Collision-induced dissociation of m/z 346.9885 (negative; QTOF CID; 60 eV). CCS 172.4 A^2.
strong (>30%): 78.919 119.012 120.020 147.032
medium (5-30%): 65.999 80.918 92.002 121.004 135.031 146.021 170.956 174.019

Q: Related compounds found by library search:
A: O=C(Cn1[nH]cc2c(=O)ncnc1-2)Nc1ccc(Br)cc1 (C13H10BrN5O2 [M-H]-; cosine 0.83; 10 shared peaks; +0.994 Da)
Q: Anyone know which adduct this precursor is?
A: [M-H]-
Q: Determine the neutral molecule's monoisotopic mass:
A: 347.9970
Q: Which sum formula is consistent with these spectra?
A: C12H9BrN6O2
Q: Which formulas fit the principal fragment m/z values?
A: 147.032 C6H3N4O-, 120.020 C5H2N3O-, 78.919 Br-
Q: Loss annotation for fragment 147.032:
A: C6H5BrN2O
Q: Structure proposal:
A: O=C(Cn1[nH]cc2c(=O)ncnc1-2)Nc1ccc(Br)cn1
